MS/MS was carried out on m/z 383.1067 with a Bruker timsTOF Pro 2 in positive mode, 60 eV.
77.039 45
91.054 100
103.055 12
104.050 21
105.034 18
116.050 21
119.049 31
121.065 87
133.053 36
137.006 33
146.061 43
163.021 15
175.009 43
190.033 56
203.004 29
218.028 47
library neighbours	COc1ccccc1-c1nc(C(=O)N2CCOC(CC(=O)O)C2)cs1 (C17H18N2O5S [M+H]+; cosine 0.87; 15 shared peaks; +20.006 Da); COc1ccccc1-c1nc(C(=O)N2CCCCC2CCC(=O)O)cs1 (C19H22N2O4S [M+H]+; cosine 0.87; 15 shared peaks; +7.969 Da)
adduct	[M+H]+
candidate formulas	C11H20FN6O4PS (+1.5 ppm), C20H18N2O4S (+1.8 ppm), C18H21ClFN2O2P (-5.0 ppm); 171 CHNOPSFCl formulas within 10 ppm
formula	C20H18N2O4S
fragments	190.033 C10H8NOS+; 121.065 C8H9O+; 91.054 C7H7+
smiles	COC(=O)C(NC(=O)c1csc(-c2ccccc2OC)n1)c1ccccc1
name	methyl 2-{[2-(2-methoxyphenyl)-1,3-thiazol-4-yl]formamido}-2-phenylacetate
